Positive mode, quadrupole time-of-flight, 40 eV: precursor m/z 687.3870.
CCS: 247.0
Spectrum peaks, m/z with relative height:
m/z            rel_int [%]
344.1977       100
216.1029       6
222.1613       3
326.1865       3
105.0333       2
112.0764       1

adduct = [2M+H]+
formula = C19H25N3O3
fragments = 344.1977 C19H26N3O3+; 216.1029 C13H14NO2+
smiles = CN1CC(NC(=O)C2CCCN(C(=O)c3ccccc3)C2)CCC1=O
